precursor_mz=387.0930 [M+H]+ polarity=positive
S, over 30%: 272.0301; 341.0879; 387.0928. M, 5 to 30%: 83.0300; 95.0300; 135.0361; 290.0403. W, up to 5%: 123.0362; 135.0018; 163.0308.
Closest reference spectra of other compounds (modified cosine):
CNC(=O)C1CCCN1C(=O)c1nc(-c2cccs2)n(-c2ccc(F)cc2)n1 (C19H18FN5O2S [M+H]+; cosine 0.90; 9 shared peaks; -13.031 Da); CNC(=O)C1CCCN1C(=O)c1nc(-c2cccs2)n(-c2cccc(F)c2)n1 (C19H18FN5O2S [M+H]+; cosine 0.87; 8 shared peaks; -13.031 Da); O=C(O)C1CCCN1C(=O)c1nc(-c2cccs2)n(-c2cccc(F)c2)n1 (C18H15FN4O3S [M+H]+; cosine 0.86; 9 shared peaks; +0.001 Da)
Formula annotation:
C18H15FN4O3S
What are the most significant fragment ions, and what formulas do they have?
341.0879 C17H14FN4OS+; 272.0301 C13H7FN3OS+; 95.0300 C6H4F+
Which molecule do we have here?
(2R)-1-[1-(4-fluorophenyl)-5-(thiophen-2-yl)-1H-1,2,4-triazole-3-carbonyl]pyrrolidine-2-carboxylic acid
Top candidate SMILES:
c1(-c2cccs2)nc(C(=O)N2CCCC2C(=O)O)nn1-c1ccc(F)cc1
Which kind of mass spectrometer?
Bruker timsTOF Pro 2
Energy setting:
20/40/60 eV combined
Collision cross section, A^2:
187.1
